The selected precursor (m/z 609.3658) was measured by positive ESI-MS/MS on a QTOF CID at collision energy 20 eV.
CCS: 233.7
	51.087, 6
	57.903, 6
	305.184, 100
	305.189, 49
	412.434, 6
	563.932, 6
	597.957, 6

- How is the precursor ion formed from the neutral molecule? [2M+H]+
- What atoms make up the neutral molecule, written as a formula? C17H24N2O3
- formula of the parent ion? C34H49N4O6+
